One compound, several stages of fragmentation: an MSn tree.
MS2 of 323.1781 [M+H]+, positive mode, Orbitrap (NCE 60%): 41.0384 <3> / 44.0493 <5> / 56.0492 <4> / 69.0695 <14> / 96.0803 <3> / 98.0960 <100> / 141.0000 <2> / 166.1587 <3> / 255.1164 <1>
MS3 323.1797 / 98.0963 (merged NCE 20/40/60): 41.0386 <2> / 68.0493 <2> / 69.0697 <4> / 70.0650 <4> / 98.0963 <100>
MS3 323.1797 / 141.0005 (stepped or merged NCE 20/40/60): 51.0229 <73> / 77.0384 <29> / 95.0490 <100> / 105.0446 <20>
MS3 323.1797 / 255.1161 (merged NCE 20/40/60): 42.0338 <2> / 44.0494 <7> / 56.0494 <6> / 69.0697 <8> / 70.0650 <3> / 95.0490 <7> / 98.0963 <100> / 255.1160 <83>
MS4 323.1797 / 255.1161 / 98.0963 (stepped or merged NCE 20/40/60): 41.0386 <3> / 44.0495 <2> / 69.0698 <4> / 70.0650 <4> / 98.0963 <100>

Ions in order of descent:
C17H27N2O2S+, minus C11H15NO2S gives C6H12N+
C17H27N2O2S+, minus C11H22N2 gives C6H5O2S+
C17H27N2O2S+, minus C5H8 gives C12H19N2O2S+, minus C6H7NO2S gives C6H12N+
Formula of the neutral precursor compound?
C17H26N2O2S
Output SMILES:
O=S(=O)(NCC1CCN(C2CCCC2)CC1)c1ccccc1
